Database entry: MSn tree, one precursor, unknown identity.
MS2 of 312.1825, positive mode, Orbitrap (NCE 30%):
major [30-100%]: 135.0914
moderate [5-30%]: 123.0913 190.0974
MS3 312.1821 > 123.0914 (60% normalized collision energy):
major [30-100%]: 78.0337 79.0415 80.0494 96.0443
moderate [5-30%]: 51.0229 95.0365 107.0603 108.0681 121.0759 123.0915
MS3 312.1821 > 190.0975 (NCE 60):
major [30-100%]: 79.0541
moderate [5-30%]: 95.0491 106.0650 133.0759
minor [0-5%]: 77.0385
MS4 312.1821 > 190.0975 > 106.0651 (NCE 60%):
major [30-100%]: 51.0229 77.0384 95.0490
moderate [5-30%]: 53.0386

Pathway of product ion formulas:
C17H22N5O+ -(C10H11N3O)-> C7H11N2+
C17H22N5O+ -(C7H10N2)-> C10H12N3O+ -(C3H4N2O)-> C7H8N+
Q: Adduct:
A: [M+H]+
Q: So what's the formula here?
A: C17H21N5O
Q: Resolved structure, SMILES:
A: O=C(NCc1cccnc1N(C)C)c1ncnc2c1CCCC2
